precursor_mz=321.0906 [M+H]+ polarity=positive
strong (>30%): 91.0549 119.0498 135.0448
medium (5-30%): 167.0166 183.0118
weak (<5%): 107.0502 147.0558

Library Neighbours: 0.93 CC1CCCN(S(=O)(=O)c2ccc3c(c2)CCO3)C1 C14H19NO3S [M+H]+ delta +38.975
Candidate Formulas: C15H16N2O4S (+0.8 ppm), C19H8N6 (+7.1 ppm), C7H12F4N6O4 (-7.2 ppm), C17H14F2O4 (-8.4 ppm), C15H17ClN4S (-9.1 ppm); 79 CHNOPSFCl formulas within 10 ppm
Formula: C15H16N2O4S
Diagnostic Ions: 91.0549 = benzyl/tropylium
Smiles: c1(C2CC2)onc(C)c1NS(=O)(=O)c1ccc2c(c1)CCO2
Instrument: Bruker timsTOF Pro 2
Collision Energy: 40 eV
Ccs: 172.6
